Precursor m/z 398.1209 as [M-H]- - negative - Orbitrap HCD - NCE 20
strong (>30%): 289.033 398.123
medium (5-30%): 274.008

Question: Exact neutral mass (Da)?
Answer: 399.1286
Question: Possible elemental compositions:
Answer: C17H25N3O4S2 (-1.2 ppm), C19H26ClNO4S (+2.7 ppm), C17H29Cl2FNO2P (-3.8 ppm); 72 CHNOPSFCl formulas within 5 ppm
Question: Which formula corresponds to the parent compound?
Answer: C17H25N3O4S2
Question: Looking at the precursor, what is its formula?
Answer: C17H24N3O4S2-
Question: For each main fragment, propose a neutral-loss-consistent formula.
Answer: 289.033 C10H13N2O4S2-
Question: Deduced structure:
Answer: CCNS(=O)(=O)c1ccc(C(=O)N=S2(=O)CCCC3(CCCN3)C2)cc1
